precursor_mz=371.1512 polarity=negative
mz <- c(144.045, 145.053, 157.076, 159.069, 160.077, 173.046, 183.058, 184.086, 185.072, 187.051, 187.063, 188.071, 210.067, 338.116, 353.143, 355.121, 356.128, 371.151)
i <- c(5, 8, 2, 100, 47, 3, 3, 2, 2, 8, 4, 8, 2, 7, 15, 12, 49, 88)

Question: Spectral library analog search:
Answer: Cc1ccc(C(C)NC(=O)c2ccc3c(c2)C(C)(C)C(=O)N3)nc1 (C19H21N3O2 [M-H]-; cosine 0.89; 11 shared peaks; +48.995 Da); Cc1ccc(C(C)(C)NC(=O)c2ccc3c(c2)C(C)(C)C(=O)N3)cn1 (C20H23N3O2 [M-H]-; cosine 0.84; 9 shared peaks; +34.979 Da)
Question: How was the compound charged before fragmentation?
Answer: [M-H]-
Question: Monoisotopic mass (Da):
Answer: 372.1586
Question: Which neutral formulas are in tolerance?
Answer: C22H20N4O2 (-0.4 ppm), C14H30ClN2O5P (+1.0 ppm), C18H28O6S (-5.9 ppm), C14H21FN6O5 (+7.3 ppm), C10H26ClN8O3P (+8.3 ppm); 83 CHNOPSFCl formulas within 10 ppm
Question: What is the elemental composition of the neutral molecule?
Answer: C22H20N4O2
Question: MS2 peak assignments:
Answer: 356.128 C21H16N4O2-; 355.121 C21H15N4O2-; 353.143 C22H17N4O-; 338.116 C21H14N4O-; 188.071 C11H10NO2-; 187.051 C10H7N2O2-; 160.077 C10H10NO-; 144.045 C9H6NO-
Question: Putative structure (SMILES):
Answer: O=C1Nc2ccc(C(=O)NCc3ncc(-c4ccccc4)cn3)cc2C1(C)C
Question: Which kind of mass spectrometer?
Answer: Bruker timsTOF Pro 2
Question: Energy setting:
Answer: 40 eV
Question: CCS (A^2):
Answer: 209.9
